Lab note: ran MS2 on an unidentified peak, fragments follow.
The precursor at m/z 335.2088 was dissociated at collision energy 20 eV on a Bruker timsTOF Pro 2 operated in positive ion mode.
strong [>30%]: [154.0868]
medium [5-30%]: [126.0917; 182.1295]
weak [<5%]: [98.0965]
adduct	[M+H]+
neutral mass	334.2005
formula	C17H26N4O3
rdbe	7
smiles	CCc1nc(C2CCCN(C(=O)CN3CCCCCC3=O)C2)no1
